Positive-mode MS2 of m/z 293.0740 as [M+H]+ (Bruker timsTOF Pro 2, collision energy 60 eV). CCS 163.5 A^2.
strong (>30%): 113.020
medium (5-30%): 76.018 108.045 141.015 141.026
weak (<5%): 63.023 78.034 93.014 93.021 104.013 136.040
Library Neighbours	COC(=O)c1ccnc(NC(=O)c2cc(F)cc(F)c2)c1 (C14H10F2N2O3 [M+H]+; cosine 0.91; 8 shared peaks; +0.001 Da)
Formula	C14H10F2N2O3
Fragments	141.015 C7H3F2O+, 113.020 C6H3F2+, 76.018 C5H2N+
Groups	ester; amide; methoxy; benzene ring; pyridine; aryl fluoride
Smiles	COC(=O)c1ccnc(NC(=O)c2ccc(F)c(F)c2)c1
